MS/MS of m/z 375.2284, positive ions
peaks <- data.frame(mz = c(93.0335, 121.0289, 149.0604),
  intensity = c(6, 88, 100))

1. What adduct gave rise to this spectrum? [M+H]+
2. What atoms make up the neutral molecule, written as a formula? C21H30N2O4
3. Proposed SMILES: CCOc1ccc(C(=O)N2CCC(NC(=O)C(C)OCC3CC3)CC2)cc1
4. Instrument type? Bruker timsTOF Pro 2
5. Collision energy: 40 eV
6. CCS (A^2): 202.2
